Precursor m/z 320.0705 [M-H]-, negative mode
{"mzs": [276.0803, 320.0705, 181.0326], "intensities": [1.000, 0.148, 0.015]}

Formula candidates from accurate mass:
C14H15N3O4S (-1.7 ppm), C8H18Cl2FN5O3 (+2.2 ppm), C15H16NO5P (+3.6 ppm); 35 CHNOPSFCl formulas within 5 ppm
Best-fit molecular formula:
C14H15N3O4S
Neutral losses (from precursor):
CO2 (carbon dioxide) to 276.0803
Elucidated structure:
Cn1ncc(NS(=O)(=O)c2ccc3c(c2)CCC3)c1C(=O)O
What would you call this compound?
4-(2,3-dihydro-1H-indene-5-sulfonamido)-1-methyl-1H-pyrazole-5-carboxylic acid
Instrument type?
Orbitrap ID-X
Which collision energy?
NCE 20%
